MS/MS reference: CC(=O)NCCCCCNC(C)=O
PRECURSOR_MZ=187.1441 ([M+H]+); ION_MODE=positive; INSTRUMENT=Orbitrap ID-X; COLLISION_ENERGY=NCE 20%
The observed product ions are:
peak 145.1335 / 100 C7H17N2O+
peak 128.1068 / 69 C7H14NO+
peak 86.0962 / 47 C5H12N+
peak 187.1444 / 20 C9H19N2O2+
peak 72.0441 / 7 C3H6NO+
peak 169.1337 / 2 C9H17N2O+
